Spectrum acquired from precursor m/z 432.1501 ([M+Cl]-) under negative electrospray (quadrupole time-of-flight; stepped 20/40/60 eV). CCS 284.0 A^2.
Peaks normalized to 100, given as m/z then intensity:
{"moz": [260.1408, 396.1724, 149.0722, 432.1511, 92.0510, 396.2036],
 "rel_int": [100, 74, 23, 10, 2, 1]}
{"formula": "C22H24FN3O3", "smiles": "CNC(=O)c1cccc(NC(=O)C2CCCN(C(=O)Cc3ccc(F)cc3)C2)c1"}
